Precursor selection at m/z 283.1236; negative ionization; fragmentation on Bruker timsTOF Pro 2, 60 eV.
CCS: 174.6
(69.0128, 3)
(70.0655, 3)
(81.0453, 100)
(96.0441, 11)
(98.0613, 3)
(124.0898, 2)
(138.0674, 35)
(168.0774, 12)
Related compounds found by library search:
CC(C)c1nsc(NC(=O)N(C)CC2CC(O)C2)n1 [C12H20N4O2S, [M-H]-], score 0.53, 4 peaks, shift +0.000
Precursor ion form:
[M-H]-
Neutral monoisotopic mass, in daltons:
284.1307
Formula:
C12H20N4O2S
Annotate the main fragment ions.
98.0613 C5H8NO-; 96.0441 C5H6NO-; 81.0453 C4H5N2-
What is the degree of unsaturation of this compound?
5
Enter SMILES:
CC(C)Cc1nnc(NC(=O)N(C)C2CCOC2)s1
